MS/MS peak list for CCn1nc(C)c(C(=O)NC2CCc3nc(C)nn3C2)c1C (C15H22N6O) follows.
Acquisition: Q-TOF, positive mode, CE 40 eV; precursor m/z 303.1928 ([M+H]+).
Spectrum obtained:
#m/z	Relative	Ion
78.034	3	C5H4N+
95.061	3	C5H7N2+
97.064	4
110.072	9	C5H8N3+
122.072	4	C6H8N3+
123.056	55	C6H7N2O+
124.088	4	C6H10N3+
134.072	3	C7H8N3+
136.087	47	C7H10N3+
150.103	11	C8H12N3+
151.087	100	C8H11N2O+
154.098	31	C7H12N3O+
Ion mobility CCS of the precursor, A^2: 175.9
